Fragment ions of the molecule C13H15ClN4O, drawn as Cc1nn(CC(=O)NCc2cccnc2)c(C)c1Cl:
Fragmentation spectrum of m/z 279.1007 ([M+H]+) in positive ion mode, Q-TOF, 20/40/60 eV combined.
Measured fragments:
65.039 9
77.038 4
80.050 7
81.057 3
92.050 100
102.011 4
107.061 10
116.027 4
121.076 4
143.038 40
279.102 77
CCS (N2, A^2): 166.1
